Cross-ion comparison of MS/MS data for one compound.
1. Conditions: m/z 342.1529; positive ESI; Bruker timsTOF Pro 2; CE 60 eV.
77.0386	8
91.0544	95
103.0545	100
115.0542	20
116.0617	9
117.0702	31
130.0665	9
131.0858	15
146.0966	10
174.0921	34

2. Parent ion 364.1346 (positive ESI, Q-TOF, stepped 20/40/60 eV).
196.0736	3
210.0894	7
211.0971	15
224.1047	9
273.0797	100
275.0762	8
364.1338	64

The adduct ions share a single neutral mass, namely 341.1456 from 342.1529 as [M+H]+, 341.1454 from 364.1346 as [M+Na]+.
Q: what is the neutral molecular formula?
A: C20H23NO2S
Q: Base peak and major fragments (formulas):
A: from the [M+H]+ precursor, 174.0921 C11H12NO+; 117.0702 C9H9+; 115.0542 C9H7+; 103.0545 C8H7+; 91.0544 C7H7+
Q: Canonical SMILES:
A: O=C(NCCS(=O)Cc1ccccc1)C1(c2ccccc2)CCC1
